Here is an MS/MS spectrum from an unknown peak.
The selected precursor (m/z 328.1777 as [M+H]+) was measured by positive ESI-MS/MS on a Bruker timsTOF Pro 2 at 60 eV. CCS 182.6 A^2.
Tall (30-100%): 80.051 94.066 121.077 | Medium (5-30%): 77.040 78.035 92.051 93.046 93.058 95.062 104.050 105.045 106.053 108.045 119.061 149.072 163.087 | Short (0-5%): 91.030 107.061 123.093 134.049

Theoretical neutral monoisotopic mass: 327.1695
Major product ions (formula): 121.077 C7H9N2+, 106.053 C6H6N2+, 105.045 C6H5N2+, 93.046 C5H5N2+, 80.051 C5H6N+
The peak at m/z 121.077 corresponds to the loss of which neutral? C10H13N3O2
What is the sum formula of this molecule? C17H21N5O2
Sum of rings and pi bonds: 10
Detected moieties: amide, aniline nitrogen, pyridine, morpholine, pyrazole
Elucidated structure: Cn1cc(C(=O)Nc2ccc(N3CCOCC3)cn2)c(C2CC2)n1
